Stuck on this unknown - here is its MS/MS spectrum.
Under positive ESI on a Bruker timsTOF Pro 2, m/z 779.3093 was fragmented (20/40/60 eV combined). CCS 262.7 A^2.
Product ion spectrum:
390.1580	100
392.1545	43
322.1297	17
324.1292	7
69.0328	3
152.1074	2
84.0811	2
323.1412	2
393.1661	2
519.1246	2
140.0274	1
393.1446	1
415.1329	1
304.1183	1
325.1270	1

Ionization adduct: [2M+H]+
Neutral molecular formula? C20H24ClN3O3
Resolved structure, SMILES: O=C(NC1CCN(C(=O)C2CC2)CC1)C1CC(=O)N(c2cccc(Cl)c2)C1
